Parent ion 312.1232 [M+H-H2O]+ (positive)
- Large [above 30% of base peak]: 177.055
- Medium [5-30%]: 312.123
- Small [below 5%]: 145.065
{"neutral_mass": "329.1263", "candidate_formulas": "C18H19NO5 (+0.5 ppm), C11H25ClN3O4P (-1.9 ppm), C19H23NS2 (-2.1 ppm), C19H15N5O (-3.6 ppm), C11H22ClF2N5S (+3.8 ppm); 22 CHNOPSFCl formulas within 5 ppm", "formula": "C18H19NO5", "diagnostic_ions": "177.055 = feruloyl acylium", "rdbe": "10", "smiles": "COc1cc(C=CC(=O)NCC(O)c2ccc(O)cc2)ccc1O", "name": "N-trans-Feruloyloctopamine", "reported_from": "Solanum melongena, Caroxylon tetrandrum, Solanum tuberosum, Antidesma pentandrum, among others", "instrument": "Orbitrap ID-X", "collision_energy": "NCE 15"}
